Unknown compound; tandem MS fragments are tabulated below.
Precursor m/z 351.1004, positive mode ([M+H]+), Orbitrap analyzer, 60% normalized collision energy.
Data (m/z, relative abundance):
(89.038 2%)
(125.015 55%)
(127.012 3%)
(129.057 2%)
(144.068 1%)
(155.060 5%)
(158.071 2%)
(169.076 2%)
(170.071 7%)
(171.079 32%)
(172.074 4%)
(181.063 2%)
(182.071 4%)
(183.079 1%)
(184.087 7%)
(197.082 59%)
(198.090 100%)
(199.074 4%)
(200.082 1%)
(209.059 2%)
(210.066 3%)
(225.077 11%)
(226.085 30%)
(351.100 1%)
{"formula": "C19H15ClN4O", "smiles": "Nc1n[nH]c2cc(-c3ccc(=O)n(Cc4cccc(Cl)c4)c3)ccc12"}
